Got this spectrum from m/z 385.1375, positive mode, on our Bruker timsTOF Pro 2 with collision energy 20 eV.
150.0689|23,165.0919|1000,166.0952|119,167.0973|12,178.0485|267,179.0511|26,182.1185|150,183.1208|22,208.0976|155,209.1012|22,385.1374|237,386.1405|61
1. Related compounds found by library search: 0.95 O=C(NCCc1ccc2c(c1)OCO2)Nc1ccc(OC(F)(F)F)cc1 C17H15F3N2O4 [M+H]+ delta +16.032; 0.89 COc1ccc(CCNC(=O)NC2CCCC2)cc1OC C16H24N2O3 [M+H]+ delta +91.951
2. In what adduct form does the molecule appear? [M+H]+
3. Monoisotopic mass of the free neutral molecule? 384.1297
4. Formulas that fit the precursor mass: C18H19F3N2O4 (+1.4 ppm), C22H22FO3P (+3.0 ppm), C12H22ClFN6O5 (-5.7 ppm), C11H24F4N4O2S2 (+6.6 ppm), C13H17F5N6O2 (-8.0 ppm); 133 CHNOPSFCl formulas within 10 ppm
5. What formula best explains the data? C18H19F3N2O4
6. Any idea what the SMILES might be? COc1ccc(CCNC(=O)Nc2ccc(OC(F)(F)F)cc2)cc1OC
